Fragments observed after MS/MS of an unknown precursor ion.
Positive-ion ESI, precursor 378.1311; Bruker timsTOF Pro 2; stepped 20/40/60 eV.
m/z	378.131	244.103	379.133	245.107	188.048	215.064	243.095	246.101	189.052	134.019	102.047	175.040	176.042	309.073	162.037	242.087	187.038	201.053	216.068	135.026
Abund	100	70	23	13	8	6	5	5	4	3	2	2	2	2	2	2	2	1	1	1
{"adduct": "[M+H]+", "precursor_ion": "C18H24N3O2S2+", "formula": "C18H23N3O2S2", "rdbe": "9", "groups": "sulfonamide; benzene ring; piperidine; pyrrolidine; thiazole", "smiles": "O=S(=O)(c1ccc(-c2csc(N3CCCCC3)n2)cc1)N1CCCC1"}
